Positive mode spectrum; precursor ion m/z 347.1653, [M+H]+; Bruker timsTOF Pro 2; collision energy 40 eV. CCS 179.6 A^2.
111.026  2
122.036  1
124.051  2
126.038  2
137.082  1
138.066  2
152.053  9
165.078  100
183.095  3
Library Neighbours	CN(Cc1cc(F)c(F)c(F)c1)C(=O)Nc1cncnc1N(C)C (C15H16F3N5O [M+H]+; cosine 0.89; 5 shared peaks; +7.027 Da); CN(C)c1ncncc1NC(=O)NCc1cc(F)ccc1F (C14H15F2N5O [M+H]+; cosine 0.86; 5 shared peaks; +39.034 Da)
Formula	C16H22N6OS
Smiles	Cc1nc2c(s1)C(N(C)C(=O)Nc1cncnc1N(C)C)CCC2
